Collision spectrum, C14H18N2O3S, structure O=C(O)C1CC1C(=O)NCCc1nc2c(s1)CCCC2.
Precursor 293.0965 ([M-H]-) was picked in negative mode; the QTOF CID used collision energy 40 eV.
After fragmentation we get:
84.0464/15 [C4H6NO-]
110.0246/6 [C5H4NO2-]
124.0236/23 [C6H6NS-]
150.0386/4 [C8H8NS-]
152.0546/100 [C8H10NS-]
